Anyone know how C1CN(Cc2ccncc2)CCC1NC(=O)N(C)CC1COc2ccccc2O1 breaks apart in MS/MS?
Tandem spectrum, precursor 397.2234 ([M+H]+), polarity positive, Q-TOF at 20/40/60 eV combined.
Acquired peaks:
92.050 20
121.076 9
147.044 45
173.107 5
175.123 61
180.102 8
218.129 90
397.224 100
CCS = 190.8
